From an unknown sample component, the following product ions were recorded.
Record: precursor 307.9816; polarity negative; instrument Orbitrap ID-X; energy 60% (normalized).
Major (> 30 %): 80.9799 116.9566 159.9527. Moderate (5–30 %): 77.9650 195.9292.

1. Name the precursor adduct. [M-H]-
2. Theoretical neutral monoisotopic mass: 308.9896
3. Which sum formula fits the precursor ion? C10H11ClNO4S2-
4. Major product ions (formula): 195.9292 C4H3ClNO2S2-; 159.9527 C4H2NO2S2-; 116.9566 C4H2ClS-; 80.9799 C4HS-; 77.9650 NO2S-
5. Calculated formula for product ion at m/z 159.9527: C4H2NO2S2-
6. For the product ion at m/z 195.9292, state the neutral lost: C6H8O2
7. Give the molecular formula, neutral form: C10H12ClNO4S2
8. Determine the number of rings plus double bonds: 5
9. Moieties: carboxylic acid; sulfonamide; thiophene; aryl chloride
10. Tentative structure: c1cc(S(=O)(=O)NC2(C(=O)O)CCCC2)sc1Cl
11. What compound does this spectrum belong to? 1-(5-chlorothiophene-2-sulfonamido)cyclopentane-1-carboxylic acid
